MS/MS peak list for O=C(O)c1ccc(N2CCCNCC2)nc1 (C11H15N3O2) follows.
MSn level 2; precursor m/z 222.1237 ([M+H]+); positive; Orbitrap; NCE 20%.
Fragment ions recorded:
m/z (Th) | Height
----- | -----
58.0650 | 34
151.0502 | 4
165.0659 | 44
179.0817 | 100
222.1240 | 81
